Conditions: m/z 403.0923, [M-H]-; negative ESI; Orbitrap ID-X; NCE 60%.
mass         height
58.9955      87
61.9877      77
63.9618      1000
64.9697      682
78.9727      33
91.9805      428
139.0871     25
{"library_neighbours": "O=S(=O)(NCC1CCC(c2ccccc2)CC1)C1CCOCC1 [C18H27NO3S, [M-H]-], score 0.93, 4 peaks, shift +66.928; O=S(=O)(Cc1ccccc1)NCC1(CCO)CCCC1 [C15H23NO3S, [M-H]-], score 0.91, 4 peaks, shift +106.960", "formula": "C17H25ClN2O3S2", "smiles": "C(NS(=O)(=O)Cc1ccccc1Cl)C1(N2CCSCC2)CCOCC1"}
